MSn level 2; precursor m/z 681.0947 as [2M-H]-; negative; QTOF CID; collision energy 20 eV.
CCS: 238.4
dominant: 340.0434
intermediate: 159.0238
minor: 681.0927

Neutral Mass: 341.0504
Formula: C13H15N3O4S2
Fragments: 340.0434 C13H14N3O4S2-
Smiles: Cc1c(S(=O)(=O)N2CCc3sccc3C2C(=O)O)cnn1C
